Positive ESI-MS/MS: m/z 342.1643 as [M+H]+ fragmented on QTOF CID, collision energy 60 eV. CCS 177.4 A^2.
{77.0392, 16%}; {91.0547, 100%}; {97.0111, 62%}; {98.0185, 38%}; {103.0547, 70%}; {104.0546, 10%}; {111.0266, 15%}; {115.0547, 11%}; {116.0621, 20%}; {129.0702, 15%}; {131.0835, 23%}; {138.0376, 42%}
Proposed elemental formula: C19H23N3OS
Product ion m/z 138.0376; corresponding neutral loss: C12H16N2O
Predicted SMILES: C1(CN(C)C(=O)NCc2nc(C3CC3)cs2)(c2ccccc2)CC1
